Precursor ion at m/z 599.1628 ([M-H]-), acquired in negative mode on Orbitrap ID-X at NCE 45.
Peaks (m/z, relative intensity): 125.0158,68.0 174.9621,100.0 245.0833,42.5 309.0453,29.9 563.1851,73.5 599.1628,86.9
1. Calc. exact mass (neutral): 600.1710
2. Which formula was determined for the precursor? C31H28ClN6O3S-
3. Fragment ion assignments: 563.1851 C31H27N6O3S-; 174.9621 C6H4ClO2S-
4. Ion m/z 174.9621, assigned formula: C6H4ClO2S-
5. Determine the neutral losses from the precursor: ClH (hydrogen chloride) to 563.1851
6. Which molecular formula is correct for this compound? C31H29ClN6O3S
7. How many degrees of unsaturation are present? 20
8. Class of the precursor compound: Organoheterocyclic compounds > Diazines > Pyrimidines and pyrimidine derivatives
9. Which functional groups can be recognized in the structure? secondary amine; aniline nitrogen; sulfonamide; benzene ring; pyridine; piperidine; pyrimidine
10. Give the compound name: Kira8
11. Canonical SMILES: Cc1ccc2c(NS(=O)(=O)c3ccccc3Cl)cccc2c1Oc1ncccc1-c1ccnc(NC2CCCNC2)n1
